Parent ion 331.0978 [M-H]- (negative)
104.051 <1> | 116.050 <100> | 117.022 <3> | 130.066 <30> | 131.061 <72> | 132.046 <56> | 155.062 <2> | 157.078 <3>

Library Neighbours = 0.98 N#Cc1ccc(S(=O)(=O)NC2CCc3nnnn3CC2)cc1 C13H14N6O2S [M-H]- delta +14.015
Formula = C14H16N6O2S
Fragments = 116.050 C8H6N-
Smiles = Cc1cc(S(=O)(=O)NC2CCc3nnnn3CC2)ccc1C#N
Instrument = Bruker timsTOF Pro 2
Collision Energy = 60 eV
Ccs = 176.2
